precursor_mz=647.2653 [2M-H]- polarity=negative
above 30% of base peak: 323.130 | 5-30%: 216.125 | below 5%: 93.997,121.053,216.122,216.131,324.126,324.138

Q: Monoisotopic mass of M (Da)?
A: 324.1368
Q: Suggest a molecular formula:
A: C13H20N6O2S
Q: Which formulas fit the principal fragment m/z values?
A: 216.125 C11H14N5-
Q: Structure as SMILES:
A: S(C)(=O)(=O)NCC1CCCN(c2ncnc3c2cnn3C)C1
Q: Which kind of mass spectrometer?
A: Bruker timsTOF Pro 2
Q: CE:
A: 20/40/60 eV combined
Q: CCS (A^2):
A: 230.6
